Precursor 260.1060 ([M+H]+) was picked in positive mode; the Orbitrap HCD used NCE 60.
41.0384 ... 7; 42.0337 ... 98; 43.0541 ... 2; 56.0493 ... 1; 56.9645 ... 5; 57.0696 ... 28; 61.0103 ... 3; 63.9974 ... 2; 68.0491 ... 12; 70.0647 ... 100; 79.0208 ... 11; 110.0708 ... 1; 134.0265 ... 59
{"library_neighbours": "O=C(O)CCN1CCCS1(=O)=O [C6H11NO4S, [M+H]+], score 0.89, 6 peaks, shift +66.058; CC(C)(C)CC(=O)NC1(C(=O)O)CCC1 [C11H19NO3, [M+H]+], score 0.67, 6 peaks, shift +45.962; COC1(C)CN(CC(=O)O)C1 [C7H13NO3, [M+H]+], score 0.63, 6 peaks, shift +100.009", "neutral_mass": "259.0991", "candidate_formulas": "C10H17N3O3S (-1.3 ppm), C7H15F2N3O5 (+2.9 ppm), C18H13NO (-3.8 ppm); 12 CHNOPSFCl formulas within 5 ppm", "formula": "C10H17N3O3S", "precursor_ion": "C10H18N3O3S+", "fragments": "134.0265 C4H8NO2S+, 79.0208 C2H7OS+, 70.0647 C4H8N+, 68.0491 C4H6N+, 57.0696 C4H9+, 42.0337 C2H4N+, 41.0384 C3H5+", "smiles": "CC(C)(C)c1nc(CN2CCCS2(=O)=O)no1"}
